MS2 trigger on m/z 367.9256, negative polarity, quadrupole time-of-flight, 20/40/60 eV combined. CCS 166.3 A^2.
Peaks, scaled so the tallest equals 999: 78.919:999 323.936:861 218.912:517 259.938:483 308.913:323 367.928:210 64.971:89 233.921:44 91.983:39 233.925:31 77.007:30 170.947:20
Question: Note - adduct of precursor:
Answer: [M-H]-
Question: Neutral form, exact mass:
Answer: 368.9340
Question: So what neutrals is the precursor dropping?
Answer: CO2 (carbon dioxide) to 323.936
Question: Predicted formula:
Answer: C10H12BrNO5S2
Question: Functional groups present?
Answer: carboxylic acid; sulfonamide; benzene ring; aryl bromide
Question: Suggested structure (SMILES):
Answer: CS(=O)CCNS(=O)(=O)c1cc(Br)cc(C(=O)O)c1
Question: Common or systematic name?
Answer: 3-bromo-5-[(2-methanesulfinylethyl)sulfamoyl]benzoic acid
